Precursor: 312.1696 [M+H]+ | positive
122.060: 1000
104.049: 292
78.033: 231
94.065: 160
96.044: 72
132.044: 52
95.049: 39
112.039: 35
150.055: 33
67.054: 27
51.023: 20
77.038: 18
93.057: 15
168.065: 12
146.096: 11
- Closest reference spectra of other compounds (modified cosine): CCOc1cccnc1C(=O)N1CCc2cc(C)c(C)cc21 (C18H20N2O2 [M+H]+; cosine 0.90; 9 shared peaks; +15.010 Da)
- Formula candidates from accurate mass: C8H19F2N9O2 (-2.1 ppm), C18H21N3O2 (-3.4 ppm), C10H23ClFN7O (-4.3 ppm); 13 CHNOPSFCl formulas within 5 ppm
- Molecular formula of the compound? C18H21N3O2
- Enter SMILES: CCOc1cccnc1C(=O)N1CCC(Cc2ccncc2)C1
- Instrument: Orbitrap ID-X
- Energy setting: 60% (normalized)
